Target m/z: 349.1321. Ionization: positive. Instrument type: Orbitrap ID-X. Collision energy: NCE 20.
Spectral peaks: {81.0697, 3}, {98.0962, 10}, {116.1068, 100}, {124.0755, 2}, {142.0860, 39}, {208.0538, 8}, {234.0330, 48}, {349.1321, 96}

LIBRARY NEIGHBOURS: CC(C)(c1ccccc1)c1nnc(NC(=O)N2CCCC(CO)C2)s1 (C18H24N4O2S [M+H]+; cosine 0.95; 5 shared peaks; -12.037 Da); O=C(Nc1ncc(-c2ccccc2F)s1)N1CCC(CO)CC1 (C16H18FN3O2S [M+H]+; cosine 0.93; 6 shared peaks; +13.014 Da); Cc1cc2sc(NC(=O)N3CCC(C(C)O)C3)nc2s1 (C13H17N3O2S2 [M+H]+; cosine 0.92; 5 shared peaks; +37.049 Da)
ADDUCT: [M+H]+
NEUTRAL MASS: 348.1256
FORMULA: C16H20N4O3S
SMILES: C1(C)(C)CN(C(=O)Nc2nnc(-c3ccc(OC)cc3)s2)CC1O
NAME: 4-hydroxy-N-[5-(4-methoxyphenyl)-1,3,4-thiadiazol-2-yl]-3,3-dimethylpyrrolidine-1-carboxamide
